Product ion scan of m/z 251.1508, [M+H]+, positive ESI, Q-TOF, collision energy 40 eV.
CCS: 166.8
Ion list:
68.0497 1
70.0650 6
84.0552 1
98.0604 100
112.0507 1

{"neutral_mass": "250.1430", "candidate_formulas": "C12H18N4O2 (+2.2 ppm), C12H26OS2 (+4.1 ppm), C10H23N2O3P (-4.4 ppm); 7 CHNOPSFCl formulas within 10 ppm", "formula": "C12H18N4O2", "groups": "amide, lactam, pyrazole", "smiles": "CC(C)n1cc(NC(=O)C2CCC(=O)N2C)cn1"}
